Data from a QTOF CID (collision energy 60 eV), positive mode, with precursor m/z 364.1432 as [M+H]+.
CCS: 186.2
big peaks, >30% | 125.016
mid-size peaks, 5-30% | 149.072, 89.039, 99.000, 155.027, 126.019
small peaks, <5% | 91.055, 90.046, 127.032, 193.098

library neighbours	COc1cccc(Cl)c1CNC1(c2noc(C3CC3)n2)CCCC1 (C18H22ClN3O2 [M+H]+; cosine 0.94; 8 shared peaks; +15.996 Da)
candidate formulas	C17H27Cl2NO3 (-2.4 ppm), C18H22ClN3O3 (+2.6 ppm), C13H19F6N3O2 (-6.1 ppm), C23H22ClNO (-8.4 ppm); 87 CHNOPSFCl formulas within 10 ppm
formula	C18H22ClN3O3
diagnostic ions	125.016 = chlorobenzyl; 91.055 = benzyl/tropylium
groups	amide, methoxy, benzene ring, pyrazole, aryl chloride
smiles	COc1cccc(Cl)c1CNC(=O)c1nn(C)c2c1CC(C)OC2C
